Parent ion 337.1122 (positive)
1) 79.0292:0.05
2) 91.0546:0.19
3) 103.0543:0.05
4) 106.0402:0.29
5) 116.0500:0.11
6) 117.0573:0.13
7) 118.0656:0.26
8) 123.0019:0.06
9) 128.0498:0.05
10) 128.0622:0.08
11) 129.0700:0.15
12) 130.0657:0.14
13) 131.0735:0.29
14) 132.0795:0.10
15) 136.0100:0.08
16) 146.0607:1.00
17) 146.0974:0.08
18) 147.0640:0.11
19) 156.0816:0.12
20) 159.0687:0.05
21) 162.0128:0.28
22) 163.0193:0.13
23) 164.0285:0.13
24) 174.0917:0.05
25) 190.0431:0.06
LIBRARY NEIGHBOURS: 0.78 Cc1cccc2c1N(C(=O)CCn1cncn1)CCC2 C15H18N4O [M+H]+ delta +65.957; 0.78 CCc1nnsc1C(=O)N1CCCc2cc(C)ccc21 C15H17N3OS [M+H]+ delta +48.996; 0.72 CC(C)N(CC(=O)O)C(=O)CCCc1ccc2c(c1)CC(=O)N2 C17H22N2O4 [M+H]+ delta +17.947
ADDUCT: [M+H]+
FORMULA: C18H16N4OS
DIAGNOSTIC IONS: 91.0546 = benzyl/tropylium
SMILES: c1nc(-c2ncccn2)sc1C(=O)N1CCCc2cccc(C)c21
INSTRUMENT: Bruker timsTOF Pro 2
COLLISION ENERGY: 60 eV
CCS: 176.2
